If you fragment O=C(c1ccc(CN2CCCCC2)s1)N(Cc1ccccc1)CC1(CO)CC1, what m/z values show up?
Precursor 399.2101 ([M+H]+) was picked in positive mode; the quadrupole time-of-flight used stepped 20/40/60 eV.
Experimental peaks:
[x=83.049 y=12 [C5H7O+] / x=91.054 y=47 [C7H7+] / x=97.011 y=100 [C5H5S+] / x=105.070 y=8 [C8H9+] / x=106.066 y=20 [C7H8N+] / x=126.055 y=7 [C6H8NO2+] / x=132.044 y=6 [C8H6NO+] / x=172.112 y=22 [C12H14N+] / x=187.058 y=6 / x=189.074 y=9 / x=190.123 y=12 [C12H16NO+] / x=208.079 y=6 [C11H14NOS+] / x=230.064 y=6 [C13H12NOS+] / x=296.111 y=13 [C18H18NOS+] / x=314.121 y=59 [C18H20NO2S+] / x=399.211 y=34 [C23H31N2O2S+]]
Ion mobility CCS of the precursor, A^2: 204.1
